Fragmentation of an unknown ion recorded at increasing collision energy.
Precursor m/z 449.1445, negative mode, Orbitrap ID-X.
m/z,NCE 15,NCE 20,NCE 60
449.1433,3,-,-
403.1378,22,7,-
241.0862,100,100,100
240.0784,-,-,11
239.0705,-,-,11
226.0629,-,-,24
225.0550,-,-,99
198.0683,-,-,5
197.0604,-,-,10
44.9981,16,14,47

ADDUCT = [M+HCOO]-
FORMULA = C21H24O8
NP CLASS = Shikimates and Phenylpropanoids; Stilbenoids; Monomeric stilbenes
SMILES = COc1cc(O)cc(C=Cc2ccc(OC3OC(CO)C(O)C(O)C3O)cc2)c1
NAME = Pinostilbenoside
REPORTED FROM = Pinus sibirica, Pinus sylvestris
